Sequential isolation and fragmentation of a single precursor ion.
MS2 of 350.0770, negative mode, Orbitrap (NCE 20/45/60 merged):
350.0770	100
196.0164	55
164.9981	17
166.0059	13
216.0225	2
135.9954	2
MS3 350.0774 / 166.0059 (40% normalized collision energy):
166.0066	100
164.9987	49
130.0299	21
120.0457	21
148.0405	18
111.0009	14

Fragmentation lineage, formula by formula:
C15H16ClF3NO3-, minus C7H11F3O2 gives C8H5ClNO-
Name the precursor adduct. [M-H]-. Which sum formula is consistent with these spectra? C15H17ClF3NO3. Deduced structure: COCc1cc(Cl)ccc1NC(=O)C1(C(F)(F)F)CCOCC1.
